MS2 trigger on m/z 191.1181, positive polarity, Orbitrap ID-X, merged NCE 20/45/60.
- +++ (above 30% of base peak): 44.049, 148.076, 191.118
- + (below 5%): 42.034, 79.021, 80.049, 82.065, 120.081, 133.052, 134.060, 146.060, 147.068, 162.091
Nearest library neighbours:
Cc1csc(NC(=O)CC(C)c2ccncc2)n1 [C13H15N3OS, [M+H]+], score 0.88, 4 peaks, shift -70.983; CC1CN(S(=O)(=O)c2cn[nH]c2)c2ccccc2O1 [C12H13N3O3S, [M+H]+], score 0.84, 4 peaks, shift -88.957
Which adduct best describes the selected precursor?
[M+H]+
MolecularFormula:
C11H14N2O
Chemotaxonomic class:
Alkaloids and derivatives > Lupin alkaloids > Cytisine and derivatives
Structure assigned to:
Cytisine
Structure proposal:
O=c1cccc2n1CC1CNCC2C1
Q: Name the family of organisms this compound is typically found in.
Fabaceae
